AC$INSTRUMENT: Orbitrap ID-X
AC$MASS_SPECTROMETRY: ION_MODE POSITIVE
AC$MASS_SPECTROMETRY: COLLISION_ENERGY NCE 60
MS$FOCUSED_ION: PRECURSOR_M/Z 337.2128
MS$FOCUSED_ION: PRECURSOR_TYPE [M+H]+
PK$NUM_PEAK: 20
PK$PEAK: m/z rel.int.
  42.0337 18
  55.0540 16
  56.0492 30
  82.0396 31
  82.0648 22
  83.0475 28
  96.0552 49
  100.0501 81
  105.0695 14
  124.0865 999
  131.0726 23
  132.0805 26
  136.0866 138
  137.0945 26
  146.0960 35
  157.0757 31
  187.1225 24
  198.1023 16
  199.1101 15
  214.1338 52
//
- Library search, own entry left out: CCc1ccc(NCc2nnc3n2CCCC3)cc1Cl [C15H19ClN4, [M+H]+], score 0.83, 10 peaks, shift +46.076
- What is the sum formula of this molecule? C19H24N6
- Product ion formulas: 214.1338 C13H16N3+, 136.0866 C7H10N3+, 124.0865 C6H10N3+, 96.0552 C4H6N3+, 82.0396 C3H4N3+
- Compound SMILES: Cc1ccc(C)c(-n2ncc(NCc3nnc4n3CCCC4)c2C)c1
- Compound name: 1-(2,5-dimethylphenyl)-5-methyl-N-({5H,6H,7H,8H-[1,2,4]triazolo[4,3-a]pyridin-3-yl}methyl)-1H-pyrazol-4-amine
